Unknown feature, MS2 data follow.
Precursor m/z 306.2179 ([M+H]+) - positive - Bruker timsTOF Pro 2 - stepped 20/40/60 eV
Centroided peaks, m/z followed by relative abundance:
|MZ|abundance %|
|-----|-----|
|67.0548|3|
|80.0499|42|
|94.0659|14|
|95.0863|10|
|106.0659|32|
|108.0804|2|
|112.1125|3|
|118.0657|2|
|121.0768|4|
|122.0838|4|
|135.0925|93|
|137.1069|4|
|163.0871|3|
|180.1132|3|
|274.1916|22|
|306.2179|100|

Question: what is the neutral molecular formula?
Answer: C17H27N3O2
Question: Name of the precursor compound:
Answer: 3-(3-methoxy-2,2,3-trimethylcyclobutyl)-1-methyl-1-[1-(pyridin-4-yl)ethyl]urea
Question: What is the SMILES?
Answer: C1(NC(=O)N(C)C(C)c2ccncc2)CC(C)(OC)C1(C)C
